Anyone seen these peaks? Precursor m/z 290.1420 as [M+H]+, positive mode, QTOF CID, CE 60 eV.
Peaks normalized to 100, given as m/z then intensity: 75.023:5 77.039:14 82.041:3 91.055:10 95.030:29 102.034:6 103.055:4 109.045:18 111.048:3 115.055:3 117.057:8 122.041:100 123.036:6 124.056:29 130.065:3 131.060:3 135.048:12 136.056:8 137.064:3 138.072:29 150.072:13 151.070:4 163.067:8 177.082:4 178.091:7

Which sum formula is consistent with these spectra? C14H16FN5O. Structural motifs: amide, aniline nitrogen, benzene ring, piperazine, aryl fluoride. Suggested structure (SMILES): O=C(Cn1cncn1)N1CCN(c2ccccc2F)CC1.
